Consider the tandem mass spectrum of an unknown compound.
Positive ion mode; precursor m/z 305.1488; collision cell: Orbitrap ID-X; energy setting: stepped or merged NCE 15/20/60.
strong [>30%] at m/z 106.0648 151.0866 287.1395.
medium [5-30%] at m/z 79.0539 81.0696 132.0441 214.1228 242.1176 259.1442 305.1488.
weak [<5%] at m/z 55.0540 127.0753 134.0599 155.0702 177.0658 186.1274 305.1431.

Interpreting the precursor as [M+H]+ gives M = 305.1488 - 1.0073, i.e. 304.1415 Da.
5 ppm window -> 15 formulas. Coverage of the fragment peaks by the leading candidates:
C10H21N6O3P +0.8 ppm, 66%
C14H22F2N2OS -1.9 ppm, 84%
C16H20N2O4 -2.6 ppm, 100%
C9H20N8O2S -4.8 ppm, 91%
m/z 214.1228 fits C14H16NO+ from C16H20N2O4 but has no sub-formula in C9H20N8O2S.
Looks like C16H20N2O4 is the answer: fragments fit, -2.6 ppm, RDBE 8.
Identify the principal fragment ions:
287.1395 C16H19N2O3+, loss of water (H2O)
259.1442 C15H19N2O2+, loss of formic acid (or H2O + CO) (CH2O2)
242.1176 C15H16NO2+, loss of CH5NO2
214.1228 C14H16NO+, loss of C2H5NO3
151.0866 C8H11N2O+, loss of C8H10O3
132.0441 C8H6NO+, loss of C8H15NO3
106.0648 C7H8N+, loss of C9H13NO4
81.0696 C6H9+, loss of C10H12N2O4
79.0539 C6H7+, loss of C10H14N2O4
These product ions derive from NC(=O)Cc1ccc(NC(=O)C2CCCC(C(=O)O)C2)cc1, molecular formula C16H20N2O4.
